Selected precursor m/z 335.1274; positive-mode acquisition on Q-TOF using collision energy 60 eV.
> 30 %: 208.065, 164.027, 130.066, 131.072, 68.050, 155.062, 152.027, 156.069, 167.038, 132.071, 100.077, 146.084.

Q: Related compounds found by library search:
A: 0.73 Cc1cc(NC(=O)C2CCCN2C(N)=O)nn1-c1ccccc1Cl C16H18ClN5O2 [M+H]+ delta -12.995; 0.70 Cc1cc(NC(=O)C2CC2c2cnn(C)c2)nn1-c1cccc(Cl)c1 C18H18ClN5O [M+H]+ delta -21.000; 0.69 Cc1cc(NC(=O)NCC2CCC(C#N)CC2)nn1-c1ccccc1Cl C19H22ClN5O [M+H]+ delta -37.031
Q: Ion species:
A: [M+H]+
Q: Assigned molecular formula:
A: C16H19ClN4O2
Q: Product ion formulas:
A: 208.065 C10H11ClN3+; 156.069 C10H8N2+; 68.050 C4H6N+
Q: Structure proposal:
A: COC1CNC(C(=O)Nc2cc(C)n(-c3cccc(Cl)c3)n2)C1
